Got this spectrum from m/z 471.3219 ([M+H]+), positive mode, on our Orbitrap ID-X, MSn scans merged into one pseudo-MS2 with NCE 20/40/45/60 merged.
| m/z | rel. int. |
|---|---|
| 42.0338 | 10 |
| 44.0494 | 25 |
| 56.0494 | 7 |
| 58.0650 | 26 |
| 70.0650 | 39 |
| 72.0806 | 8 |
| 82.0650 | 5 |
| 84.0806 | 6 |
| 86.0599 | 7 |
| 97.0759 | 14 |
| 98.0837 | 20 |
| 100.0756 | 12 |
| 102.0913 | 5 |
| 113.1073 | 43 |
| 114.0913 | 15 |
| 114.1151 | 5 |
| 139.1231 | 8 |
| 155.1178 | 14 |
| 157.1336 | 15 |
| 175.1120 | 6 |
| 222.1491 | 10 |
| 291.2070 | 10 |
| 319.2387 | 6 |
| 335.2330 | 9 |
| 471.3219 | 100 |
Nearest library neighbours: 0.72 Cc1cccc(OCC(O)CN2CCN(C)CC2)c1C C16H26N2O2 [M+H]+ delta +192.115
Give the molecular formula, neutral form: C28H42N2O4
Fragmentation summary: 157.1336 C8H17N2O+; 155.1178 C8H15N2O+; 114.0913 C6H12NO+; 113.1073 C6H13N2+; 98.0837 C5H10N2+; 70.0650 C4H8N+; 58.0650 C3H8N+; 44.0494 C2H6N+
Determine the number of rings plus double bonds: 9
Name: 1-{4-[2-hydroxy-3-(mesityloxy)propyl]-1-piperazinyl}-3-(mesityloxy)-2-propanol
Canonical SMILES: OC(COc1c(C)cc(C)cc1C)CN1CCN(CC(O)COc2c(C)cc(C)cc2C)CC1
